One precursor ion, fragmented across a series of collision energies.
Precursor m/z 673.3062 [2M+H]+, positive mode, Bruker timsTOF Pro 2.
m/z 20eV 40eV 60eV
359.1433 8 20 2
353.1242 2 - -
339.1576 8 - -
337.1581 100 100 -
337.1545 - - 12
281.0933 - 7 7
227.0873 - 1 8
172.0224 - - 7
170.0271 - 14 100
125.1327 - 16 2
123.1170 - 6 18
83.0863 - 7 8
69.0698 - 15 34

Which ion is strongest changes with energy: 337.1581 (C17H25N2O3S+) at the low end, 170.0271 (C7H8NO2S+) at the high end.
{"fragments": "337.1581 C17H25N2O3S+; 170.0271 C7H8NO2S+; 125.1327 C9H17+; 123.1170 C9H15+; 69.0698 C5H9+", "formula": "C17H24N2O3S", "smiles": "CC(C)=CC1C(C(=O)NCc2cccc(S(N)(=O)=O)c2)C1(C)C"}
